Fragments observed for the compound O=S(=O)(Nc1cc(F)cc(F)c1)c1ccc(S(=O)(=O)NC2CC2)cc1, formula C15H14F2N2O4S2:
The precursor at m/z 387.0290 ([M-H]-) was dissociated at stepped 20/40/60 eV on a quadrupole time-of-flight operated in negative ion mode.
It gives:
267.0174/100;387.0297/97 C15H13F2N2O4S2-;127.0242/20;203.0551/12;128.0320/12 C6H4F2N-;219.0502/4;87.0118/3 C6HN-;323.0677/3
